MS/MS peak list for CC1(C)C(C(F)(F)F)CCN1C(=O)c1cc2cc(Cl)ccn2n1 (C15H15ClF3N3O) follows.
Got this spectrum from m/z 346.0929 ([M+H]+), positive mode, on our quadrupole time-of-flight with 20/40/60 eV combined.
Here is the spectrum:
    116.038; 80
    123.996; 193
    128.088; 30
    151.007; 231
    179.002; 999
    306.081; 130
    346.094; 519
CCS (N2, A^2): 171.6
